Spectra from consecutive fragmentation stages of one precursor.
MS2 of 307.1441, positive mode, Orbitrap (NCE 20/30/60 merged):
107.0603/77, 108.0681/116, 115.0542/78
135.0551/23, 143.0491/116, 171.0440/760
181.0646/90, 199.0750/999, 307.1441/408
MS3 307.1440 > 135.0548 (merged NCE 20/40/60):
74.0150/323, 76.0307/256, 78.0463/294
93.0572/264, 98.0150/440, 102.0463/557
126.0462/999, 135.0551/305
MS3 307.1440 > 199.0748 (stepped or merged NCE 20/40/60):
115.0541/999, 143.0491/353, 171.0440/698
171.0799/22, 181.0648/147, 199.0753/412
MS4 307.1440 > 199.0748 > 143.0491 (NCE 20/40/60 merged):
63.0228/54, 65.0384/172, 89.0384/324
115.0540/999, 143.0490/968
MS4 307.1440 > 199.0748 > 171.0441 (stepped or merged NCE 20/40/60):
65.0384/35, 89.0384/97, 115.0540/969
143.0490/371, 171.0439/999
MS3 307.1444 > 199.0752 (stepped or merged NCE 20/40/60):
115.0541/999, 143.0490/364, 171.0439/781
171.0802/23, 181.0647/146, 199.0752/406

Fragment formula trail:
C19H19N2O2+ -(C12H12O)-> C7H7N2O+
C19H19N2O2+ -(C6H8N2)-> C13H11O2+ -(C3H4O)-> C10H7O+
C19H19N2O2+ -(C6H8N2)-> C13H11O2+ -(C2H4)-> C11H7O2+
Adduct	[M+H]+
Formula	C19H18N2O2
Smiles	CCOc1ccc2ccccc2c1C(=O)NCc1cccnc1
